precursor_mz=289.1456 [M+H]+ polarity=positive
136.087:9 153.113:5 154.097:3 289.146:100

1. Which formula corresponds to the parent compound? C15H17FN4O
2. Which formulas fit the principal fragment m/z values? 153.113 C7H13N4+; 136.087 C7H10N3+
3. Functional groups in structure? amide, benzene ring, aryl fluoride
4. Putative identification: 2-(4-fluorophenyl)-N-{2-methyl-5H,6H,7H,8H-[1,2,4]triazolo[1,5-a]pyridin-6-yl}acetamide
5. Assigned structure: Cc1nc2n(n1)CC(NC(=O)Cc1ccc(F)cc1)CC2
6. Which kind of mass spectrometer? Orbitrap ID-X
7. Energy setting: 20% (normalized)
